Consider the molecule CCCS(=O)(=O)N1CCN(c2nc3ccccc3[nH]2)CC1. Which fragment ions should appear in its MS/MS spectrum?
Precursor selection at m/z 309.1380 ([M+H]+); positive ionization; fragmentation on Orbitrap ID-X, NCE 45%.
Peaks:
TALL, 30-100%:
133.0632 [C7H7N3+] 134.0709 [C7H8N3+] 146.0709 [C8H8N3+] 309.1377 [C14H21N4O2S+]
MEDIUM, 5-30%:
147.0788 [C8H9N3+] 161.0945 [C9H11N3+] 201.1133 [C11H13N4+] 203.1289 [C11H15N4+]
